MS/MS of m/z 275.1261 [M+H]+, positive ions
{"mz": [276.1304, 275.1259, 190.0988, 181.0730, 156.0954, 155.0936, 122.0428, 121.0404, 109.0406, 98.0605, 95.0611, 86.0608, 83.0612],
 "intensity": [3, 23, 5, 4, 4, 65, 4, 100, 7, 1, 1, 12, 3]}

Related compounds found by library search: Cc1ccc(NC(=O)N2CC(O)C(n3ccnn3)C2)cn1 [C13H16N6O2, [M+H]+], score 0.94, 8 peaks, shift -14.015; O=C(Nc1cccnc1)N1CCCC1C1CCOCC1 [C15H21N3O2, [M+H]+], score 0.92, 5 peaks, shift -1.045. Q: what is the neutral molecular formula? C12H14N6O2. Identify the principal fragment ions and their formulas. 155.0936 C6H11N4O+; 121.0404 C6H5N2O+; 86.0608 C4H8NO+. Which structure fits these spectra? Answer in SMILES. O=C(Nc1cccnc1)N1CC(O)C(n2ccnn2)C1. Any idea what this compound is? rac-(3R,4R)-3-hydroxy-N-(pyridin-3-yl)-4-(1H-1,2,3-triazol-1-yl)pyrrolidine-1-carboxamide. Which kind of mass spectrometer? Bruker timsTOF Pro 2. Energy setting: 20 eV. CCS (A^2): 160.7.
